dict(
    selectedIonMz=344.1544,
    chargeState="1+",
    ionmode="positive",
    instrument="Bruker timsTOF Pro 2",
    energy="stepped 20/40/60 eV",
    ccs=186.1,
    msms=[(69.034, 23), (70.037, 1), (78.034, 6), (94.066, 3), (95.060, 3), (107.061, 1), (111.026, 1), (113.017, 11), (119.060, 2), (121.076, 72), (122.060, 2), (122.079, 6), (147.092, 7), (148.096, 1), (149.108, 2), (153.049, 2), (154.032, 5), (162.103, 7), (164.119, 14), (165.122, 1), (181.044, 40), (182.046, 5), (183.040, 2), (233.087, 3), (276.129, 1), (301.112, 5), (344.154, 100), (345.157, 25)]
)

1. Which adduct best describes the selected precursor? [M+H]+
2. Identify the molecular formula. C17H21N5OS
3. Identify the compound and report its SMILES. C1CN(c2ccccn2)CCN1Cc1csc(NC(=O)C2CC2)n1
